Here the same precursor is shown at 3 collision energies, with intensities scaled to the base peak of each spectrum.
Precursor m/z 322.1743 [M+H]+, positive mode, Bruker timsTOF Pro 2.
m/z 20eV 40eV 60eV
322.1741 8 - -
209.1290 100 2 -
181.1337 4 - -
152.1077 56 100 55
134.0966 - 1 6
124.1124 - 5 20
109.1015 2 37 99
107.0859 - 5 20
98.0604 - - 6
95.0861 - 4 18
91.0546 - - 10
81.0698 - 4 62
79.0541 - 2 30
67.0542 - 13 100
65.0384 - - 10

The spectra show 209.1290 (C11H17N2O2+) as the strongest signal at low energy, with 67.0542 (C5H7+) taking its place at high energy.
Deduce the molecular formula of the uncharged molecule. C14H22F3N3O2. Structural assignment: CN(CC(F)(F)F)C(=O)CNC(=O)N1CCC2CCCCC21.
